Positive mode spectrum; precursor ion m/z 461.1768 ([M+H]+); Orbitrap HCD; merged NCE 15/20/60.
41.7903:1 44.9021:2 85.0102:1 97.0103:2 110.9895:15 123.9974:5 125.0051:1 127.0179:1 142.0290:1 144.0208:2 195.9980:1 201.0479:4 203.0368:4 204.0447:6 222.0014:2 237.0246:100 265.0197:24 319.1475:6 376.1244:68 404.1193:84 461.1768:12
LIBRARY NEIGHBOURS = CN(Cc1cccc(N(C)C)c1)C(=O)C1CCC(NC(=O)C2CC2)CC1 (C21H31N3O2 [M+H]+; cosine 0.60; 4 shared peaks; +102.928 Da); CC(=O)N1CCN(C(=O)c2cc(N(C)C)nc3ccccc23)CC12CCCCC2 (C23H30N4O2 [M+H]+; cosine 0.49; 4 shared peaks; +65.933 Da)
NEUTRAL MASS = 460.1700
CANDIDATE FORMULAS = C21H31ClFN2O4P (+0.3 ppm), C18H30Cl2N8S (+0.9 ppm), C23H29ClN4O2S (-1.0 ppm), C23H35Cl2O3P (-1.2 ppm), C16H28N8O4S2 (+4.4 ppm); 133 CHNOPSFCl formulas within 5 ppm
FORMULA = C23H29ClN4O2S
FRAGMENTS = 404.1193 C20H23ClN3O2S+, 376.1244 C19H23ClN3OS+, 237.0246 C11H10ClN2S+
GROUPS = amide, pyridine, thiophene, aryl chloride
SMILES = Cc1ncc(Cl)cc1NCc1ccc(C(=O)NC(CC2CCCC2)C(=O)NC2CC2)s1
